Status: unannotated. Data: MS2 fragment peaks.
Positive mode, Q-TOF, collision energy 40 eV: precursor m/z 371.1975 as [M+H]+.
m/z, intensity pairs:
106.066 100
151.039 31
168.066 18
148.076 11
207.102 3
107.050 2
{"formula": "C21H26N2O4", "groups": "amide, methoxy, benzene ring", "smiles": "COc1ccc(C(=O)NCc2ccc(NC(C)=O)cc2)c(OCC(C)C)c1", "name": "N-[(4-acetamidophenyl)methyl]-4-methoxy-2-(2-methylpropoxy)benzamide"}
